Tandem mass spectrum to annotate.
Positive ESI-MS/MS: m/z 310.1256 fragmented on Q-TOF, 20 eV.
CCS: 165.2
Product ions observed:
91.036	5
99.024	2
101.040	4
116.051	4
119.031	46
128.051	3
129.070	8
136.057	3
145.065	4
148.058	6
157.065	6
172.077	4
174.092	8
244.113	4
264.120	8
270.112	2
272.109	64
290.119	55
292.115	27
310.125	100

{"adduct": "[M+H]+", "neutral_mass": "309.1176", "fragments": "292.115 C16H16F2NO2+; 290.119 C16H17FNO3+; 272.109 C16H15FNO2+; 174.092 C8H13FNO2+; 119.031 C5H5F2O+", "formula": "C16H17F2NO3", "rdbe": "8", "groups": "carboxylic acid, amide, benzene ring, pyrrolidine", "name": "rac-(3R,4S)-1-[1-(difluoromethyl)cyclopropanecarbonyl]-4-phenylpyrrolidine-3-carboxylic acid", "smiles": "c1ccccc1C1CN(C(=O)C2(C(F)F)CC2)CC1C(=O)O"}
